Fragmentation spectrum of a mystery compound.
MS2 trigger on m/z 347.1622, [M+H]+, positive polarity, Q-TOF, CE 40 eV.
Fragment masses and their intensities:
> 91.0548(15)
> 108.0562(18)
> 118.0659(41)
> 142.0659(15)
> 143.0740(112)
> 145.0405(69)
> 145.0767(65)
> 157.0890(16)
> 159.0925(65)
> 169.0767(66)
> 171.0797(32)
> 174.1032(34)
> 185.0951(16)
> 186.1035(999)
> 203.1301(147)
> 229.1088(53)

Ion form [M+H]+; neutral M computed as 347.1622 - 1.0073 = 346.1549.
65 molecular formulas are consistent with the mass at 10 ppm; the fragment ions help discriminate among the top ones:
C9H27N6O4PS -0.8 ppm, 86%
C16H19FN6O2 -1.2 ppm, 100%
C19H18N6O +2.1 ppm, 100%
C17H23N4O2P -2.7 ppm, 100%
C18H23ClN4O -3.2 ppm, 100%
Coverage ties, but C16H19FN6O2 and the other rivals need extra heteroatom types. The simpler C19H18N6O is right (+2.1 ppm; RDBE 14).
Product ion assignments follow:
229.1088 C12H13N4O+, loss of C7H6N2
203.1301 C11H15N4+, loss of C8H4N2O
186.1035 C11H12N3+, loss of C8H7N3O
174.1032 C10H12N3+, loss of C9H7N3O
169.0767 C11H9N2+, loss of C8H10N4O
145.0405 C8H5N2O+, loss of C11H14N4
Bond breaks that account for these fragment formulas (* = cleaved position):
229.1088 *C(=O)NCc1ccc(-n2nc(C)cc2C)nc1
203.1301 *NCc1ccc(-n2nc(C)cc2C)nc1
186.1035 *Cc1ccc(-n2nc(C)cc2C)nc1
174.1032 *c1ccc(-n2nc(C)cc2C)nc1
Spectrum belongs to N-{[6-(3,5-dimethyl-1H-pyrazol-1-yl)pyridin-3-yl]methyl}-1H-indazole-3-carboxamide (C19H18N6O); structure given as Cc1cc(C)n(-c2ccc(CNC(=O)c3n[nH]c4ccccc34)cn2)n1.
